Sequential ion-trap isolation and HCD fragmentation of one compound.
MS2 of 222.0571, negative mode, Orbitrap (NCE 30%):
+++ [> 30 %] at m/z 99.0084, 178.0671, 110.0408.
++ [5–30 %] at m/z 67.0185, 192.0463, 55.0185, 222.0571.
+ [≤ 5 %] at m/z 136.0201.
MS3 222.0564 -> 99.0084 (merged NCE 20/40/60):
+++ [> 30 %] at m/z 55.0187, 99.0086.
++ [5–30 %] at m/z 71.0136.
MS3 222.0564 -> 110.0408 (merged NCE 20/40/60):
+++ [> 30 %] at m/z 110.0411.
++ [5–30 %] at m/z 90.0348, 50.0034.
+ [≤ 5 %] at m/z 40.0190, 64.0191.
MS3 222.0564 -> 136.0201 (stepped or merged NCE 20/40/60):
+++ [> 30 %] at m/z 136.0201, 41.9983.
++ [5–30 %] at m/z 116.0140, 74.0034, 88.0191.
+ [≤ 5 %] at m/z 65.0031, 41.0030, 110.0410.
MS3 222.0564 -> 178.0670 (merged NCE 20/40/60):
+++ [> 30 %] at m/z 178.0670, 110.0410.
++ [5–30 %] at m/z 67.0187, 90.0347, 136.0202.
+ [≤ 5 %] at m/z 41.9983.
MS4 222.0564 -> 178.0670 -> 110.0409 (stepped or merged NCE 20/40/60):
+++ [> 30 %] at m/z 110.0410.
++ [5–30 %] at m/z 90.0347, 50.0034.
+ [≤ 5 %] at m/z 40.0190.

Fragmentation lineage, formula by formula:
C11H9FNO3- -(C7H6FN)-> C4H3O3-
C11H9FNO3- -(C5H4O3)-> C6H5FN-
C11H9FNO3- -(C4H6O2)-> C7H3FNO-
C11H9FNO3- -(CO2)-> C10H9FNO- -(C4H4O)-> C6H5FN-
Adduct: [M-H]-
Formula: C11H10FNO3
Smiles: O=C(O)C1CC(=O)N(c2cccc(F)c2)C1
